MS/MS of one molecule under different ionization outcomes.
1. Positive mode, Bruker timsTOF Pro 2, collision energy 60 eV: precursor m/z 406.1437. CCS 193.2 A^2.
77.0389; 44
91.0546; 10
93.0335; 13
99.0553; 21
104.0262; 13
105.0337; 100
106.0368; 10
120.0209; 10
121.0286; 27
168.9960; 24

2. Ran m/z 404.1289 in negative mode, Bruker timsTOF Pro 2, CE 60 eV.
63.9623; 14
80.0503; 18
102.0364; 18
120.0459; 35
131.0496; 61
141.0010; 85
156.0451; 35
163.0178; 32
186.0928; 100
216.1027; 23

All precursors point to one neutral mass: 405.1364 from 406.1437 as [M+H]+, 405.1362 from 404.1289 as [M-H]-.
1. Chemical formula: C19H23N3O5S
2. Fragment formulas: from the [M-H]- precursor, 186.0928 C12H12NO-; 163.0178 C4H7N2O3S-; 141.0010 C6H5O2S-; 131.0496 C9H7O-; 120.0459 C7H6NO-
3. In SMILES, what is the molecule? C#CC(NC(=O)c1cccc(S(=O)(=O)N2CCNC(=O)C2)c1)C1CCOCC1
4. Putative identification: N-[1-(oxan-4-yl)prop-2-yn-1-yl]-3-[(3-oxopiperazin-1-yl)sulfonyl]benzamide
